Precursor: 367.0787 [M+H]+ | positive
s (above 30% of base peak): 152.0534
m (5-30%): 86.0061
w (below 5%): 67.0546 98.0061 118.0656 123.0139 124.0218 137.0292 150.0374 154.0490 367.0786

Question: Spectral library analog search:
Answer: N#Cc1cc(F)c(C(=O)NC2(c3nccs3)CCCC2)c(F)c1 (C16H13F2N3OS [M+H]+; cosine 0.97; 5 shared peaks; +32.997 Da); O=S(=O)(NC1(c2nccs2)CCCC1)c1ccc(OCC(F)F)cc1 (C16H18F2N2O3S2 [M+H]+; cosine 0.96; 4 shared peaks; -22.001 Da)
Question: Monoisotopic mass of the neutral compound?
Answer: 366.0708
Question: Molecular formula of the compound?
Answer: C16H18N2O4S2
Question: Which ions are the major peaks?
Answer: 152.0534 C8H10NS+, 124.0218 C6H6NS+, 86.0061 C3H4NS+
Question: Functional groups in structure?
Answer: sulfonamide; benzene ring; thiazole
Question: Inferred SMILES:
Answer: O=S(=O)(NC1(c2nccs2)CCCC1)c1ccc2c(c1)OCCO2
Question: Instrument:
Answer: Bruker timsTOF Pro 2
Question: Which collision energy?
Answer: stepped 20/40/60 eV
Question: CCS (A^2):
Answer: 179.5
